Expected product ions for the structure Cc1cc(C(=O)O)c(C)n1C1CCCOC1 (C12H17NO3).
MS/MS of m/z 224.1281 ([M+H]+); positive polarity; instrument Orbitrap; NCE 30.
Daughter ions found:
96.0804 = 100
180.1384 = 87
67.0539 = 68
85.0645 = 39
57.0696 = 36
43.0177 = 29
108.0805 = 23
162.1277 = 10
224.1284 = 9
130.0860 = 8
140.0705 = 8
134.0962 = 6
110.0961 = 6
71.0488 = 5
41.0384 = 5
55.0540 = 5
122.0598 = 4
112.0755 = 4
